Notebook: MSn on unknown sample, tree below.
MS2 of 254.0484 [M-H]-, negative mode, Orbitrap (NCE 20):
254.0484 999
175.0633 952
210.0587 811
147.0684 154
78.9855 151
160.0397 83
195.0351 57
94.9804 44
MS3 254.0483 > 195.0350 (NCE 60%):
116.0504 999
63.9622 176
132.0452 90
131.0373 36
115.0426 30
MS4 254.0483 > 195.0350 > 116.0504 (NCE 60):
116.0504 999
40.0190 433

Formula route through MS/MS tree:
C11H12NO4S- -(C2H3O2)-> C9H9NO2S- -(CH3O2S)-> C8H6N-
- Empirical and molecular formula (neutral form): C11H13NO4S
- Please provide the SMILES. CC1Cc2cc(C(=O)O)ccc2N1S(C)(=O)=O
